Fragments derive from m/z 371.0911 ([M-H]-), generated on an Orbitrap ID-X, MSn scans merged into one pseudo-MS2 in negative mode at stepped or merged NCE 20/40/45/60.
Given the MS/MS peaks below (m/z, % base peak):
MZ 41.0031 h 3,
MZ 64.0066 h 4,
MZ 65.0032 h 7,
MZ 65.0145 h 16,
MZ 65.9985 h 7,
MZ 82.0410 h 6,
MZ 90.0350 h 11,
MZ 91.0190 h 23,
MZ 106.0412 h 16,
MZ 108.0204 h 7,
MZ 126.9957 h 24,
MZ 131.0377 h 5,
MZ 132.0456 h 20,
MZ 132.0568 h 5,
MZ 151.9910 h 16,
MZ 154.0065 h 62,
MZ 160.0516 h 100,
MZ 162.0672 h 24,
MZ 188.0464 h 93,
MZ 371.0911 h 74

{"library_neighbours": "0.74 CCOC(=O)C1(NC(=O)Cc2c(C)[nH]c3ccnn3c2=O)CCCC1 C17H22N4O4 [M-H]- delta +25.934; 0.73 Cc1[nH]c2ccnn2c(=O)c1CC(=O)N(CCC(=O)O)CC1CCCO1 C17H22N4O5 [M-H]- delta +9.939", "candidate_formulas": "C12H18F2N2O9 (+0.9 ppm), C18H17ClN4O3 (-1.5 ppm), C13H14F2N6O5 (-2.7 ppm); 69 CHNOPSFCl formulas within 5 ppm", "formula": "C18H17ClN4O3", "smiles": "Cc1nc2cc[nH]n2c(=O)c1CC(=O)NC1CCOc2c(Cl)cccc21"}
